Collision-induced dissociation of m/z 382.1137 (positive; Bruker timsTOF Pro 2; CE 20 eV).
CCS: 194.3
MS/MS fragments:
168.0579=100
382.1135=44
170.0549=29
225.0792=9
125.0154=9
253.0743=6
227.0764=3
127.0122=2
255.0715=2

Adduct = [M+H]+
Formula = C18H18ClF2N3O2
Precursor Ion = C18H19ClF2N3O2+
Diagnostic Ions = 125.0154 = chlorobenzyl
Smiles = N(CC(=O)Nc1ccc(F)c(F)c1)C(=O)CN(C)Cc1cccc(Cl)c1
Name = 2-{[(3-chlorophenyl)methyl](methyl)amino}-N-{[(3,4-difluorophenyl)carbamoyl]methyl}acetamide
